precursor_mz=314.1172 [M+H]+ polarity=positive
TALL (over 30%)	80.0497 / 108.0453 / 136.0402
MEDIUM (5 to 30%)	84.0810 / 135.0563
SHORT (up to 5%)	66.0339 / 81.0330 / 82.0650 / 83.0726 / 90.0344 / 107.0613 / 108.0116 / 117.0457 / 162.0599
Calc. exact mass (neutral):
313.1096
Give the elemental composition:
C13H19N3O4S
Are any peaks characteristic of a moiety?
84.0810 = tetrahydropyridinium (piperidine type)
Contained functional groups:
amide, sulfonamide, pyridine, piperidine
Structure, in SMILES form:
Cc1ccc(C(=O)NC2CCCN(S(C)(=O)=O)C2)c(=O)[nH]1
Instrument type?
Bruker timsTOF Pro 2
CE:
60 eV
CCS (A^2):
167.7
